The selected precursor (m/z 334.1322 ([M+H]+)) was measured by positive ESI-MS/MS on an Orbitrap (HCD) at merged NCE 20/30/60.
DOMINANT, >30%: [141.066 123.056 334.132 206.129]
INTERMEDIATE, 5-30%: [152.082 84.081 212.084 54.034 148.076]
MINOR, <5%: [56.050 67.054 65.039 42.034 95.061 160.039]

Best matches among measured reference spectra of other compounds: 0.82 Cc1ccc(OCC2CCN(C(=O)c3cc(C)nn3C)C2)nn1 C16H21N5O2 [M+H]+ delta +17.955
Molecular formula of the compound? C17H20ClN3O2
What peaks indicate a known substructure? 84.081 = tetrahydropyridinium (piperidine type)
What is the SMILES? Cc1[nH]nc(C(=O)N2CCC(Oc3ccccc3Cl)CC2)c1C
